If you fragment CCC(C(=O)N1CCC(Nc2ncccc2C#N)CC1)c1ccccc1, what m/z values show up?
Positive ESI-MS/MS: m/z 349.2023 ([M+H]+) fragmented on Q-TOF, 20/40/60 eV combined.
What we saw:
minor (below 5%): 230.1544 [C15H20NO+]. moderate (5-30%): 84.0810 [C5H10N+] / 119.0860 [C9H11+] / 203.1300 [C11H15N4+] / 349.2029 [C21H25N4O+]. major (above 30% of base peak): 91.0544 [C7H7+].
